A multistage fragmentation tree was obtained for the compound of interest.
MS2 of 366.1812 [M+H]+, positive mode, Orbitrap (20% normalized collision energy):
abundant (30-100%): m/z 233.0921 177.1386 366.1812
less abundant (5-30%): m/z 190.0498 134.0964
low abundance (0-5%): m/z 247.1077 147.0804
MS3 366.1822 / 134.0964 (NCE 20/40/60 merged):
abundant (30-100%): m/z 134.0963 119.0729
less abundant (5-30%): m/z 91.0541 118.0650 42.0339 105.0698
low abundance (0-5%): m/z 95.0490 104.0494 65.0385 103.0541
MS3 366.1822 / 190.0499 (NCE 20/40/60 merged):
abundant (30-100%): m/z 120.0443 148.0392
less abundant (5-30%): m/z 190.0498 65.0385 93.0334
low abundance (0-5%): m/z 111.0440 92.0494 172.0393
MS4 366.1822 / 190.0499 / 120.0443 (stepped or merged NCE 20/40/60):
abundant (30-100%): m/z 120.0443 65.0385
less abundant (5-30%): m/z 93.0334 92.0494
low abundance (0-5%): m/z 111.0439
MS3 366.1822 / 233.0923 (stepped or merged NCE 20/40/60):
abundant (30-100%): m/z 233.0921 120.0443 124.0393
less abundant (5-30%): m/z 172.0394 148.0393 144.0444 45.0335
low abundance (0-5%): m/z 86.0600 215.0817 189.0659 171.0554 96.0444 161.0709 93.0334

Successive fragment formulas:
C21H24N3O3+, minus C12H12N2O3 gives C9H12N+
C21H24N3O3+, minus C11H16N2 gives C10H8NO3+, minus C3H2O2 gives C7H6NO+
C21H24N3O3+, minus C9H11N gives C12H13N2O3+
{"formula": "C21H23N3O3", "smiles": "CN1CCN(C(=O)CC2Oc3ccccc3NC2=O)C(c2ccccc2)C1"}
